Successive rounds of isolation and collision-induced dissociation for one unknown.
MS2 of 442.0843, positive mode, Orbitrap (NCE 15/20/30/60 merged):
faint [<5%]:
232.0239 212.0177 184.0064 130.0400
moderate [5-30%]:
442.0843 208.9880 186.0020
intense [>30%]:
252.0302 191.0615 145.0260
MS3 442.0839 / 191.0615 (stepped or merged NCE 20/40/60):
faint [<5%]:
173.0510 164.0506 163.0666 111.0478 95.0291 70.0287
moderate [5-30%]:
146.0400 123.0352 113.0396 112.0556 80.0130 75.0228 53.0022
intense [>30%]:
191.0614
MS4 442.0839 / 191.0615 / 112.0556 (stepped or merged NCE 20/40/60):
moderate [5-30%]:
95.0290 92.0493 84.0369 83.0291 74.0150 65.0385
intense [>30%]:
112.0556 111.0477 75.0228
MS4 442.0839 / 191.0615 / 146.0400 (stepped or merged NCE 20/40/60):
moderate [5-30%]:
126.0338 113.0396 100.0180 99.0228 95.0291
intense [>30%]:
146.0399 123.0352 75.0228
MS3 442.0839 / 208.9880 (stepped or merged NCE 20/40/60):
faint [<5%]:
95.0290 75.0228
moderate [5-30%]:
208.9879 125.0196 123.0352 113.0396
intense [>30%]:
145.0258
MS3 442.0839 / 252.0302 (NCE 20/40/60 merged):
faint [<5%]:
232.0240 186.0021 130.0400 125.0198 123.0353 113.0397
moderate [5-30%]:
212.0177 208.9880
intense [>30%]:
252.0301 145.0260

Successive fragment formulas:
C19H16F4N3O3S+, minus C9H8F3NO2S gives C10H8FN2O+, minus CH3NO gives C9H5FN+
C19H16F4N3O3S+, minus C12H12FN3O gives C7H4F3O2S+
C19H16F4N3O3S+, minus C10H7FN2O gives C9H9F3NO2S+
- Selected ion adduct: [M+H]+
- Write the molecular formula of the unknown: C19H15F4N3O3S
- Structure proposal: O=S(=O)(NCCOc1ccc(-c2ccc(F)cc2)nn1)c1ccccc1C(F)(F)F
